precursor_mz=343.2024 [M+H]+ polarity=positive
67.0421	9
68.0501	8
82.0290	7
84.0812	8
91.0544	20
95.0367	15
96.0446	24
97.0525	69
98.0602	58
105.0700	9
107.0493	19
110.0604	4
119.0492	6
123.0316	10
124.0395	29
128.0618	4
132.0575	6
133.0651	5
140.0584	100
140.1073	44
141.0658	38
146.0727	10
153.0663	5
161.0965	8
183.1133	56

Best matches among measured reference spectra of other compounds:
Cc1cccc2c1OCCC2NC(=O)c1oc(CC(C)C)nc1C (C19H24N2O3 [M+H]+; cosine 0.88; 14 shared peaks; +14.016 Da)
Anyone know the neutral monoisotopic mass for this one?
342.1943
Assigned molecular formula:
C20H26N2O3
Write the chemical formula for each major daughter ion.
183.1133 C9H15N2O2+; 141.0658 C6H9N2O2+; 140.1073 C8H14NO+; 140.0584 C6H8N2O2+; 124.0395 C6H6NO2+; 98.0602 C5H8NO+; 97.0525 C5H7NO+; 96.0446 C5H6NO+
Diagnostic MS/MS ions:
91.0544 = benzyl/tropylium
2D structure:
Cc1nc(CC(C)C)oc1C(=O)NC1CC(C)(C)Oc2ccccc21
Instrument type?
Bruker timsTOF Pro 2
Which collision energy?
60 eV
CCS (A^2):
194.5
